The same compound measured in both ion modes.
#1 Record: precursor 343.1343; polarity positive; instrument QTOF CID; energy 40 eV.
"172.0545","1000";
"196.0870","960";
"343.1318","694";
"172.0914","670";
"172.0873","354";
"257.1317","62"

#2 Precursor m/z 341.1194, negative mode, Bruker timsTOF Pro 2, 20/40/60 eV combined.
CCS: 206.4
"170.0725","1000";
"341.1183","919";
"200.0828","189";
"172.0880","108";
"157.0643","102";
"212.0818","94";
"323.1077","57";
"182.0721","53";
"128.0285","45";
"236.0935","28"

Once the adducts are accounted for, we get 342.1270 from 343.1343 as [M+H]+, 342.1267 from 341.1194 as [M-H]-.
Which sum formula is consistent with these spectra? C16H18N6OS
Product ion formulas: from the [M-H]- precursor, 323.1077 C16H15N6S-, 212.0818 C12H10N3O-, 200.0828 C11H10N3O-, 172.0880 C10H10N3-, 170.0725 C10H8N3-
Putative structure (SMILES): CCc1nsc(N2CC(O)CC2c2n[nH]c(-c3ccccc3)n2)n1
